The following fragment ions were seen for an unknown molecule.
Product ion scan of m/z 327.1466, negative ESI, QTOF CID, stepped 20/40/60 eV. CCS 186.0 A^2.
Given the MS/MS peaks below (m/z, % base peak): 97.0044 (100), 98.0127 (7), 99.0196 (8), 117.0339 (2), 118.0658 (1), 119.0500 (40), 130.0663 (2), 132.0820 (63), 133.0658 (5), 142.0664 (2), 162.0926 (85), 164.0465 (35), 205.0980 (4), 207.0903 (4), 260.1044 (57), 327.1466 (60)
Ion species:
[M-H]-
Best-fit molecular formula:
C17H20N4O3
SMILES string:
O=C(NCc1nc(C2CC2)no1)N1CCOC(c2ccccc2)C1
